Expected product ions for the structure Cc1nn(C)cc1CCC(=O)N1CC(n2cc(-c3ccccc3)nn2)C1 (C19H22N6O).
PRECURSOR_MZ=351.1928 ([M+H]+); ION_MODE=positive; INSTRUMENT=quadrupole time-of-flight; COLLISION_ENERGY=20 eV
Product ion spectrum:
TALL (30-100%) at m/z 151.0870 [C8H11N2O+]; 351.1933 [C19H23N6O+]; 323.1876; 109.0764 [C6H9N2+].
MEDIUM (5-30%) at m/z 173.1079; 156.0816; 282.1610; 253.1344.
Ion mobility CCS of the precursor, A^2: 179.6
